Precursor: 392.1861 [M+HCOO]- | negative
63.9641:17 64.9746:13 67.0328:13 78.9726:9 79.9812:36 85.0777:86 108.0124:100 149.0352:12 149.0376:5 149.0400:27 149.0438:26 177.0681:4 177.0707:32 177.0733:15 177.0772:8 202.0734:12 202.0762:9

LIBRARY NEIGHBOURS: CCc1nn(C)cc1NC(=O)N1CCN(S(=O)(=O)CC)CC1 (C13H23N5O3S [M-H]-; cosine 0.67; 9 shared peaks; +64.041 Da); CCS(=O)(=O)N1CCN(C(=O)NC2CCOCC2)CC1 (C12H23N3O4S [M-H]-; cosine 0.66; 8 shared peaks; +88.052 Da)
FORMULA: C15H29N3O4S
SMILES: CCS(=O)(=O)N1CCN(C(=O)NC2CC(C)(C)OC2(C)C)CC1
NAME: 4-(ethanesulfonyl)-N-(2,2,5,5-tetramethyloxolan-3-yl)piperazine-1-carboxamide
INSTRUMENT: Bruker timsTOF Pro 2
COLLISION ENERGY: 60 eV
CCS: 194.4
